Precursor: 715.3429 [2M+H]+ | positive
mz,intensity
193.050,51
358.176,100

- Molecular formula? C19H23N3O4
- Instrument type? Bruker timsTOF Pro 2
- Collision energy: 20/40/60 eV combined
- CCS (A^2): 267.0
